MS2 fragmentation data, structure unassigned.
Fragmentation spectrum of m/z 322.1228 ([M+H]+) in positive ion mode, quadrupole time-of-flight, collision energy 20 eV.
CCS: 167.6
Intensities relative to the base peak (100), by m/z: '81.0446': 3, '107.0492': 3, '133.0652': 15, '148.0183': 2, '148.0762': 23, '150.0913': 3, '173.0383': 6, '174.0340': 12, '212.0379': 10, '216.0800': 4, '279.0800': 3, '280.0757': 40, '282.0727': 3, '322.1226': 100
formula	C15H19N3O3S
smiles	CC(C)n1cc(S(=O)(=O)N2CCOc3ccccc3C2)cn1
